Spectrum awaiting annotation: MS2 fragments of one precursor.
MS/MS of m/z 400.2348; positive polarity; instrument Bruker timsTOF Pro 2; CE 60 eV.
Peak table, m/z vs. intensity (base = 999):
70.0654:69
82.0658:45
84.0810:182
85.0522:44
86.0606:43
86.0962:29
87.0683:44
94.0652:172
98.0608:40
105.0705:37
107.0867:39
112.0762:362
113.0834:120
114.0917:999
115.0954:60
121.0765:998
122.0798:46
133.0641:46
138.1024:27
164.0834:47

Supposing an [M+H]+ ion, M works out to 400.2348 - 1.0073 = 399.2275 Da.
Formula: C21H29N5O3, +1.2 ppm, RDBE 10 (one of 51 candidates at 10 ppm).
MS2 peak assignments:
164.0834 C8H10N3O+, loss of C13H20N2O2
133.0641 C9H9O+, loss of C12H21N5O2
121.0765 C7H9N2+, loss of C14H21N3O3
114.0917 C6H12NO+, loss of C15H18N4O2
112.0762 C6H10NO+, loss of C15H20N4O2
94.0652 C6H8N+, loss of C15H22N4O3
84.0810 C5H10N+, loss of C16H20N4O3
82.0658 C5H8N+, loss of C16H22N4O3
70.0654 C4H8N+, loss of C17H22N4O3
Spectrum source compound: c12cn[nH]c1CCC(NC(=O)NCc1cccc(OCCN3CCOCC3)c1)C2, C21H29N5O3.
